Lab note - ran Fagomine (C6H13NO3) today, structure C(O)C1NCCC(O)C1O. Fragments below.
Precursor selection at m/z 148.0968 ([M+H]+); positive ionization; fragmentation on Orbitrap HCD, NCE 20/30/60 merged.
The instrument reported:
41.0385	67
44.0494	69
56.0494	90
58.0650	129
71.0490	119
82.0649	76
84.0806	99
86.0599	476
94.0650	72
112.0756	264
130.0862	468
148.0969	999
